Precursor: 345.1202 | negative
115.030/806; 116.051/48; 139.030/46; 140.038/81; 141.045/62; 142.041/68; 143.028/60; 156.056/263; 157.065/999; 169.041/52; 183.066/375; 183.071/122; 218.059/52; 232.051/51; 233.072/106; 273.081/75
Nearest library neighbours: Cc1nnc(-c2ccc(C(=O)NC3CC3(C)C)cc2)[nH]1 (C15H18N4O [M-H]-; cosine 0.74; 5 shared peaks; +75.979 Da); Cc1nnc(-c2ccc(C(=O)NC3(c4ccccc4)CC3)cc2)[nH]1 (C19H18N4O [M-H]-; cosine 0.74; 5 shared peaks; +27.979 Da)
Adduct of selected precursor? [M-H]-
Candidate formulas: C14H20F2N4O2S (-0.1 ppm), C17H25ClFO2P (+2.9 ppm), C17H14N8O (-4.6 ppm), C13H28Cl2N2O2S (+7.6 ppm); 75 CHNOPSFCl formulas within 10 ppm
Give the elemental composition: C17H14N8O
Loss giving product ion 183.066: C7H6N4O
Proposed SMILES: Cc1nc(-c2cccc(C(=O)Nc3cccc(-c4nnn[nH]4)c3)c2)n[nH]1
MS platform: Bruker timsTOF Pro 2
CE: 60 eV
CCS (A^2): 177.3
